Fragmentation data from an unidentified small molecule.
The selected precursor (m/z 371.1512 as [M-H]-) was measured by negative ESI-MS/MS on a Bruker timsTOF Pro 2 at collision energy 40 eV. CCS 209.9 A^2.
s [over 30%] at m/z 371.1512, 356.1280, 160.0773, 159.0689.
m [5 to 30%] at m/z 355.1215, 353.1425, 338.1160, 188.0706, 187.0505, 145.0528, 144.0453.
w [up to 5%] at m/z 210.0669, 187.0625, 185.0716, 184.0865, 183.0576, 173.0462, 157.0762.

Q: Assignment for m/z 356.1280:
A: C21H16N4O2-
Q: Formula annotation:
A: C22H20N4O2
Q: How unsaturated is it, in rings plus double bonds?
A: 15
Q: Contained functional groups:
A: amide; lactam; benzene ring; pyrimidine
Q: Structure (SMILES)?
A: CC1(C)C(=O)Nc2ccc(C(=O)NCc3ncc(-c4ccccc4)cn3)cc21
